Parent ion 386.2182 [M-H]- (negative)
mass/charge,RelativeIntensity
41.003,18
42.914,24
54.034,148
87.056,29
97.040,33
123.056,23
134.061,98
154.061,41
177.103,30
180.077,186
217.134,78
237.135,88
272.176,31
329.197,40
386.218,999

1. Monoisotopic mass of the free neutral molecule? 387.2270
2. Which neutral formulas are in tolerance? C20H32ClF2N3 (+0.5 ppm), C13H34FN7OS2 (+1.2 ppm), C17H33ClF3N3O (-2.4 ppm), C20H29N5O3 (-4.0 ppm); 24 CHNOPSFCl formulas within 5 ppm
3. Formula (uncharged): C20H29N5O3
4. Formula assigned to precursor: C20H28N5O3-
5. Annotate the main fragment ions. 237.135 C11H17N4O2-; 217.134 C13H17N2O-; 180.077 C8H10N3O2-; 134.061 C8H8NO-; 54.034 C3H4N-
6. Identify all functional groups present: methoxy; tertiary amine; aniline nitrogen; benzene ring; piperazine; pyrimidine
7. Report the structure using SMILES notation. COc1ccccc1N1CCN(CCCNc2cc(=O)n(C)c(=O)n2C)CC1
8. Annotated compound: urapidil
9. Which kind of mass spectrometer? Orbitrap ID-X
10. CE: merged NCE 20/45/60
